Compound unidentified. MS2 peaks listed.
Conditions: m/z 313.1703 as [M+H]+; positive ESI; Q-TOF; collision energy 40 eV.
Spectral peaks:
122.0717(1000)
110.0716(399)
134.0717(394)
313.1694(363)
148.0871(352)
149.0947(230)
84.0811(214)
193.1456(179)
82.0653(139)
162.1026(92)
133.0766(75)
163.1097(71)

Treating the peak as [M+H]+ leaves a neutral of 313.1703 - 1.0073 = 312.1630 Da.
Got 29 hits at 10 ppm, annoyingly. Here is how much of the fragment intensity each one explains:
C12H18F2N8 +2.5 ppm, 100%
C14H24N4O2S +3.3 ppm, 100%
C11H20N8O3 -9.0 ppm, 100%
The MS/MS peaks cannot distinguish C14H24N4O2S from C12H18F2N8. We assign C14H24N4O2S (+3.3 ppm error, RDBE 5).
Diagnostic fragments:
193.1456 C10H17N4+, loss of C4H8O2S
148.0871 C8H10N3+, loss of C6H15NO2S
134.0717 C7H8N3+, loss of C7H17NO2S
122.0717 C6H8N3+, loss of C8H17NO2S
110.0716 C5H8N3+, loss of C9H17NO2S
84.0811 C5H10N+, loss of C9H15N3O2S
82.0653 C5H8N+, loss of C9H17N3O2S
Identity: N-{[1-(butane-1-sulfonyl)pyrrolidin-3-yl]methyl}-4-methylpyrimidin-2-amine, C14H24N4O2S, structure CCCCS(=O)(=O)N1CCC(CNc2nccc(C)n2)C1.
